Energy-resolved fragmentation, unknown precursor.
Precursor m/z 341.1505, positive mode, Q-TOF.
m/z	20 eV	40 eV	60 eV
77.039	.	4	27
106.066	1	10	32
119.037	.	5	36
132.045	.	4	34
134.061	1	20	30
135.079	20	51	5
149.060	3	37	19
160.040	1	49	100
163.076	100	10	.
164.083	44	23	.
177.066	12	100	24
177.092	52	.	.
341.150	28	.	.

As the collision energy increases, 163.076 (C10H11O2+) gives way to 160.040 (C9H6NO2+) as the dominant ion.
{"adduct": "[M+H]+", "formula": "C19H20N2O4", "smiles": "NC(=O)c1ccc(NC(=O)COc2ccc(OC)cc2CC=C)cc1", "name": "4-{2-[4-methoxy-2-(prop-2-en-1-yl)phenoxy]acetamido}benzamide"}
